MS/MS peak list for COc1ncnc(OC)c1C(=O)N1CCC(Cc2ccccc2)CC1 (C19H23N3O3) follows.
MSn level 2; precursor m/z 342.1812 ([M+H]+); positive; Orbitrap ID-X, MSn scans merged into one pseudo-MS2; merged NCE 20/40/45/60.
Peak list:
42.0338 520 C2H4N+
65.0385 47 C5H5+
91.0540 123 C7H7+
117.0696 40 C9H9+
121.0646 22
167.0450 999 C7H7N2O3+
342.1808 683 C19H24N3O3+
